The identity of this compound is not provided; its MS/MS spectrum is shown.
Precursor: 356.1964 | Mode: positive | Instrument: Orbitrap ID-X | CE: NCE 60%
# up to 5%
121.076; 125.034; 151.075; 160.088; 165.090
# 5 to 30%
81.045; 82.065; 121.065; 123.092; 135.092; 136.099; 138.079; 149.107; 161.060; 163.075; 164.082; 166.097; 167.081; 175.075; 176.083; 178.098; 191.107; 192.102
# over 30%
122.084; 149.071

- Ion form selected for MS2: [M+H]+
- From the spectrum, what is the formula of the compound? C20H25N3O3
- Can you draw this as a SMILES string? N1(C(=O)c2cnc3n2CCCC3)CCCC1c1ccc(OC)cc1OC
